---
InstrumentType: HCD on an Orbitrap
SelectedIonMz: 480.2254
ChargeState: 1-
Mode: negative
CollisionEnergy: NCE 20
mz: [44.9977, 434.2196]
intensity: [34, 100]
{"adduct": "[M+HCOO]-", "formula": "C24H29N5O3", "fragments": "434.2196 C24H28N5O3-", "neutral_losses": "CH2O2 (formic acid from the adduct) to 434.2196", "groups": "amide; benzene ring; pyridine; piperidine; imidazole", "name": "N-{1,3-dimethyl-2-oxo-1H,2H,3H-imidazo[4,5-b]pyridin-5-yl}-4-(4-methyl-4-phenylpiperidin-1-yl)-4-oxobutanamide", "smiles": "c1(C2(C)CCN(C(=O)CCC(=O)Nc3ccc4c(n3)n(C)c(=O)n4C)CC2)ccccc1"}
